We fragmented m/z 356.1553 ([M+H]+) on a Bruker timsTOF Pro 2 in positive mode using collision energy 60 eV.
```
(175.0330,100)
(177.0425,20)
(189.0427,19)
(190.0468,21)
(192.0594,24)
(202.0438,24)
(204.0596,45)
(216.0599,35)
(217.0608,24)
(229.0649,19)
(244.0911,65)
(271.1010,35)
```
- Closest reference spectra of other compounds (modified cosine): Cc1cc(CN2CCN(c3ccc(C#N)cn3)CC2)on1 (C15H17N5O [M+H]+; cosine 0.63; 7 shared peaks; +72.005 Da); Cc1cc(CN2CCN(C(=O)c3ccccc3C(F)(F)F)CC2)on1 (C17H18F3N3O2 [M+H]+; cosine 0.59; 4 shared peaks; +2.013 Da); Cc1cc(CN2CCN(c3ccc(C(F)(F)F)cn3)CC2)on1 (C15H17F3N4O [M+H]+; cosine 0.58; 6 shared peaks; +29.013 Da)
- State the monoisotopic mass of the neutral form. 355.1467
- Neutral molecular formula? C18H21N5OS
- What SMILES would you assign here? CC(C)c1nc(C2CCCN2c2ncnc3sc4c(c23)CCC4)no1
